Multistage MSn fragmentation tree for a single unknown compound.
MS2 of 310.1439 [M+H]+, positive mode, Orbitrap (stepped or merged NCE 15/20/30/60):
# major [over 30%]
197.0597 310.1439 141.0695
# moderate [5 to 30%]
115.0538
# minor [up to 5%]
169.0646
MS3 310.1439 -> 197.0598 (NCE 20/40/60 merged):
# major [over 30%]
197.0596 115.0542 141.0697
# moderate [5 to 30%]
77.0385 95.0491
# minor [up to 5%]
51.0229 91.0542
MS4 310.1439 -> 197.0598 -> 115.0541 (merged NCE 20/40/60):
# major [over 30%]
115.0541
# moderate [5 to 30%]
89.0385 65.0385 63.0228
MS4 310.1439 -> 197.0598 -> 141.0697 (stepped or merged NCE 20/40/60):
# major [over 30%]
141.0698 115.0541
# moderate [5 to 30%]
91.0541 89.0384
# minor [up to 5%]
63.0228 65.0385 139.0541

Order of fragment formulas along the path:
C19H20NO3+ -(C6H11NO)-> C13H9O2+ -(C2O2)-> C11H9+
- Write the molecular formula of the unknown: C19H19NO3
- Proposed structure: O=C(c1ccc(Oc2ccccc2)cc1)N1C2CCC1COC2
